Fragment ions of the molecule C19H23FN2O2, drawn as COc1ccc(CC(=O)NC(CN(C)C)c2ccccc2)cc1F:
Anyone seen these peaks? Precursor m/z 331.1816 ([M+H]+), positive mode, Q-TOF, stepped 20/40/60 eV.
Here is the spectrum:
peak_list <- data.frame(peak_mz = c(286.125, 139.056, 120.081, 331.183, 148.113, 133.089, 103.055, 132.081, 91.055, 77.039, 105.070, 105.034),
  int = c(999, 552, 488, 429, 349, 211, 119, 63, 62, 59, 47, 24),
  ann = c("C17H17FNO2+", "C8H8FO+", "C8H10N+", "C19H24FN2O2+", "C10H14N+", "C9H11N+", NA, "C9H10N+", "C7H7+", NA, "C8H9+", "C7H5O+"))
